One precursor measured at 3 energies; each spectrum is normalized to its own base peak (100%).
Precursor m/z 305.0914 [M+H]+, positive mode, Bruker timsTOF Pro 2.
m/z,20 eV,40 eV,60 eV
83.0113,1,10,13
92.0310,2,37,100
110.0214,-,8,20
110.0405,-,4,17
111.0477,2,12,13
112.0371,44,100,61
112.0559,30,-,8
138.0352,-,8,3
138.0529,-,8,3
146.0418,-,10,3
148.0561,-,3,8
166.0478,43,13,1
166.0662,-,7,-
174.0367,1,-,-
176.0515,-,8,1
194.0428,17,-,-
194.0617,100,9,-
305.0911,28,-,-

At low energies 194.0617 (C10H9FNO2+) dominates the spectrum; 92.0310 (C3H4F2N+) does so at high energies.
FRAGMENTS	194.0617 C10H9FNO2+, 194.0428 C7H7F3NO2+, 166.0478 C6H7F3NO+, 146.0418 C6H6F2NO+, 112.0559 C6H7FN+, 112.0371 C3H5F3N+, 111.0477 C6H6FN+, 110.0405 C6H5FN+
FORMULA	C13H12F4N2O2
SMILES	O=C(Nc1ccccc1F)C1CC(=O)N(CC(F)(F)F)C1
